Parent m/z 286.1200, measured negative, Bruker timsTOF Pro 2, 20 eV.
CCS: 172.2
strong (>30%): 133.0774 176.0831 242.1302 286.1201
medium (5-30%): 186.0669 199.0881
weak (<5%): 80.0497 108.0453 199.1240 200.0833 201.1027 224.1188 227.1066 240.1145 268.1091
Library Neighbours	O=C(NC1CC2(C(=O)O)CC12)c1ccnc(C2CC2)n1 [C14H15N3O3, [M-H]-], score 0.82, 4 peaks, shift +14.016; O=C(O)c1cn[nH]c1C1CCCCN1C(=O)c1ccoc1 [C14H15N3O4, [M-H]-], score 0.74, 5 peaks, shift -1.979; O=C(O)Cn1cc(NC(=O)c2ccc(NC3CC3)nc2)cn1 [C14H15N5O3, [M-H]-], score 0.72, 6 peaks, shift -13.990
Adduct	[M-H]-
Formula	C15H17N3O3
Groups	carboxylic acid; amide; pyrimidine
Name	rac-(1R,3S,4S)-3-(2-cyclopropyl-4-methylpyrimidine-5-amido)bicyclo[2.1.0]pentane-1-carboxylic acid
Smiles	Cc1nc(C2CC2)ncc1C(=O)NC1CC2(C(=O)O)CC12
